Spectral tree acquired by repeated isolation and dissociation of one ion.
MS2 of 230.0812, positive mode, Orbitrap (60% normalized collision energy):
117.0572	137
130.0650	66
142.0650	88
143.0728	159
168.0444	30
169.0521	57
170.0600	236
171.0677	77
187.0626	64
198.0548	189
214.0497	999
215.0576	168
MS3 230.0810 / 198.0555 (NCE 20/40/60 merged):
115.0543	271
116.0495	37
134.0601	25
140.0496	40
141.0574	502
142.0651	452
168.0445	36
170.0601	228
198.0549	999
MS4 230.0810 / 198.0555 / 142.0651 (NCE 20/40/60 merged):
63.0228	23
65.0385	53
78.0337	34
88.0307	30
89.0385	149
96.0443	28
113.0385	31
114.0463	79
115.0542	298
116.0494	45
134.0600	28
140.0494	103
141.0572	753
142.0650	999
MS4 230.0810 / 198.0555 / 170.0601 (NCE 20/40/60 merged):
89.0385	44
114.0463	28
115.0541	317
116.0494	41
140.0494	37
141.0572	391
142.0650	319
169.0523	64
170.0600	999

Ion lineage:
C13H12NO3+, minus CH4O gives C12H8NO2+, minus C2O2 gives C10H8N+
C13H12NO3+, minus CH4O gives C12H8NO2+, minus CO gives C11H8NO+
Question: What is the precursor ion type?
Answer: [M+H]+
Question: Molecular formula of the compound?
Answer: C13H11NO3
Question: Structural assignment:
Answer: COc1ccc(C(=O)O)cc1-c1ccccn1
